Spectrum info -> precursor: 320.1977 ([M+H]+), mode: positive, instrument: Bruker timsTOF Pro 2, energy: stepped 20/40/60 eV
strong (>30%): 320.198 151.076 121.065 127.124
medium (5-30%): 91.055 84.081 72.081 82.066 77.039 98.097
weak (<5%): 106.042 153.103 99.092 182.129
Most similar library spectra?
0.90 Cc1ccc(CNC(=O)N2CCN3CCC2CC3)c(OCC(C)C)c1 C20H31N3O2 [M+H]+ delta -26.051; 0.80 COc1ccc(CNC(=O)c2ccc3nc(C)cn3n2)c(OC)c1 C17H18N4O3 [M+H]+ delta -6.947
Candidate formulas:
C14H26FN3O4 (-1.0 ppm), C17H25N3O3 (+2.6 ppm), C15H27F2N3S (+3.3 ppm), C15H22FN7 (-5.2 ppm); 17 CHNOPSFCl formulas within 10 ppm
From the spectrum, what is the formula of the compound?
C17H25N3O3
Which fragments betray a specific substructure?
121.065 = methoxybenzyl, 91.055 = benzyl/tropylium, 84.081 = tetrahydropyridinium (piperidine type), 77.039 = phenyl
What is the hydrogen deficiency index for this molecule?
7
Structure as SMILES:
COc1ccc(CNC(=O)N2CCN3CCC2CC3)c(OC)c1
